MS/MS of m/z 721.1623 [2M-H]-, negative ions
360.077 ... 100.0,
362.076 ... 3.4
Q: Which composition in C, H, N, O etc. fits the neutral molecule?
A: C15H15N5O4S
Q: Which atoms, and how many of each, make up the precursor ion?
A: C30H29N10O8S2-
Q: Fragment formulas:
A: 360.077 C15H14N5O4S-
Q: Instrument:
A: Bruker timsTOF Pro 2
Q: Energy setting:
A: 20 eV
Q: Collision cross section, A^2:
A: 244.3
